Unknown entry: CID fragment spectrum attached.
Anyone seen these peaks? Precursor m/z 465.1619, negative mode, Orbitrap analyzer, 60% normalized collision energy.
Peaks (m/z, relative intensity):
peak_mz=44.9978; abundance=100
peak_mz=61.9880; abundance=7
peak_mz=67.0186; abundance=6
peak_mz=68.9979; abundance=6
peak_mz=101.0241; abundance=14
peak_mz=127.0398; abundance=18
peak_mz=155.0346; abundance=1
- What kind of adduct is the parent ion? [M+HCOO]-
- Monoisotopic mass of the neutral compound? 420.1632
- Write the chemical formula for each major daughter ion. 127.0398 C6H7O3-; 101.0241 C4H5O3-; 68.9979 C3HO2-; 67.0186 C4H3O-; 44.9978 CHO2-
- Best-fit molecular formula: C18H28O11
- Notes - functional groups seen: ester, alcohol, methoxy, glycoside
- Candidate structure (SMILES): C1(C)OC(OC)CC2C(C(=O)OC)=COC(OC3OC(CO)C(O)C(O)C3O)C12
- What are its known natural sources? Cornus officinalis, Sarracenia purpurea, Sarracenia alata
